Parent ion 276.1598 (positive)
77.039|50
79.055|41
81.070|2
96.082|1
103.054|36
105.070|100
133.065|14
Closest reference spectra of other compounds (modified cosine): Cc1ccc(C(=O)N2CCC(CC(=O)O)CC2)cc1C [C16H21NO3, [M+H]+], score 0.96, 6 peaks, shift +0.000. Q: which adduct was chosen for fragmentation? [M+H]+. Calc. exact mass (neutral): 275.1521. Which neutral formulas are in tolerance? C9H21N7OS (-1.1 ppm), C16H21NO3 (+1.4 ppm), C13H22FNO4 (-2.8 ppm), C11H22ClN5O (+4.5 ppm), C9H18FN7O2 (+7.0 ppm); 9 CHNOPSFCl formulas within 10 ppm. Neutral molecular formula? C16H21NO3. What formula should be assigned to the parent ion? C16H22NO3+. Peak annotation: 133.065 C9H9O+; 105.070 C8H9+; 103.054 C8H7+; 79.055 C6H7+; 77.039 C6H5+. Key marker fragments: 77.039 = phenyl. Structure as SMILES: Cc1ccc(C(=O)N2CCC(C(=O)O)C(C)C2)cc1C. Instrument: Bruker timsTOF Pro 2. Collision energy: 60 eV. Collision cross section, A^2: 166.6.
